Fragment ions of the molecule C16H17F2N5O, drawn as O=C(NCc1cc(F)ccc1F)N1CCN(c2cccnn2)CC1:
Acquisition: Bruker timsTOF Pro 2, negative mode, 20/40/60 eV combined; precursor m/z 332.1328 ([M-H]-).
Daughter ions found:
163.099  1000 = C8H11N4- / 94.041  190 = C4H4N3- / 168.027  105 = C8H4F2NO- / 332.132  82 = C16H16F2N5O- / 113.021  59 = C6H3F2- / 178.106  40 / 93.015  27 = C6H2F- / 148.020  25 = C8H3FNO- / 177.103  20
Ion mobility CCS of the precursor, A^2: 181.5
